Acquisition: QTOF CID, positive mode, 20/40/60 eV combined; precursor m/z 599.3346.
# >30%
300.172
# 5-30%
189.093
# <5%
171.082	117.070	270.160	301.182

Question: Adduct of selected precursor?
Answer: [2M+H]+
Question: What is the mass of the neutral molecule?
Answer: 299.1634
Question: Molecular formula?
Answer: C17H21N3O2
Question: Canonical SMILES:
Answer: n1[nH]c(C)c(NC(=O)c2cccc(C3CCCOC3)c2)c1C
